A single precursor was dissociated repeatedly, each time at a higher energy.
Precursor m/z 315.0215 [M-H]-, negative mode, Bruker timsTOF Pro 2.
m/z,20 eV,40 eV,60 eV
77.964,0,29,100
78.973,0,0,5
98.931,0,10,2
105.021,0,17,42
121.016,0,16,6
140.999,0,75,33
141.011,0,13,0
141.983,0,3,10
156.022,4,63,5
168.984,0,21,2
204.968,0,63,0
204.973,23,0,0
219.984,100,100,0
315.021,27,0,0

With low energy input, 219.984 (C7H7ClNO3S-) is the prominent product ion; with high energy input, 77.964 (NO2S-) is.
Peak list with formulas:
219.984 C7H7ClNO3S-; 204.973 C7H6ClO3S-; 141.011 C7H6ClO-; 77.964 NO2S-
What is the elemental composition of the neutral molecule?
C12H13ClN2O4S
Any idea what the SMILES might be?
C#CCC(NS(=O)(=O)c1cc(OC)ccc1Cl)C(N)=O
